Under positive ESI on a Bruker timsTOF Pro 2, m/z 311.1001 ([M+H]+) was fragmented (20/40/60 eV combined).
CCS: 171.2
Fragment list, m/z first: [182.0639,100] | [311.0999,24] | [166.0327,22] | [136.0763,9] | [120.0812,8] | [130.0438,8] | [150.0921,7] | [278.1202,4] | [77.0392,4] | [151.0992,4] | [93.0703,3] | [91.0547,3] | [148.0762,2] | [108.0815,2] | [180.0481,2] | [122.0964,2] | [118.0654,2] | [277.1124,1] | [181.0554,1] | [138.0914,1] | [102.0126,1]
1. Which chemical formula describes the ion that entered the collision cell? C13H19N4OS2+
2. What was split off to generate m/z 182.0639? C4H7N3S
3. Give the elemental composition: C13H18N4OS2
4. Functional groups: methoxy; thioether; pyridine
5. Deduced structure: c1(C)cnc(CSc2nnc(NCC)s2)c(C)c1OC
6. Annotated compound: N-ethyl-5-{[(4-methoxy-3,5-dimethylpyridin-2-yl)methyl]sulfanyl}-1,3,4-thiadiazol-2-amine
